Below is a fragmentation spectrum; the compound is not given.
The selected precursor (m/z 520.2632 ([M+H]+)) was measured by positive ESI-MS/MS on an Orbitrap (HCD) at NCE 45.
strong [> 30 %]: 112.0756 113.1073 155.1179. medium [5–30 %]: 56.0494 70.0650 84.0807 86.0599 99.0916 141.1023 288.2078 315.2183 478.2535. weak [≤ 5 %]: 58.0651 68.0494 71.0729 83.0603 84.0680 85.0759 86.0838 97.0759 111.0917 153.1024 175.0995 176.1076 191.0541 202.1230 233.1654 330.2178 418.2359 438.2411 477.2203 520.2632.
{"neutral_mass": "519.2570", "precursor_ion": "C25H33F3N7O2+", "diagnostic_ions": "84.0807 = tetrahydropyridinium (piperidine type)", "formula": "C25H32F3N7O2", "smiles": "CC(=O)N1CCN(CCOc2ccc(C3CCN(C4=Nn5c(nnc5C(F)(F)F)CC4)CC3)cc2)CC1"}
